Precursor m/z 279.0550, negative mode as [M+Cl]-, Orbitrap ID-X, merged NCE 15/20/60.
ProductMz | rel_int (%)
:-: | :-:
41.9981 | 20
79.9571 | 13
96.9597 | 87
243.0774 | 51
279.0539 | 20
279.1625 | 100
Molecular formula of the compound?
C10H13FN2O4
Which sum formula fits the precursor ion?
C10H13ClFN2O4-
Annotate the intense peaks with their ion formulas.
41.9981 CNO-
Informative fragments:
41.9981 = cyanate
Unsaturation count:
5
So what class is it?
Nucleosides, nucleotides, and analogues > Pyrimidine nucleosides > Pyrimidine 2,3-dideoxyribonucleosides
Common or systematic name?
Alovudine
Enter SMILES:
Cc1cn(C2CC(F)C(CO)O2)c(=O)[nH]c1=O
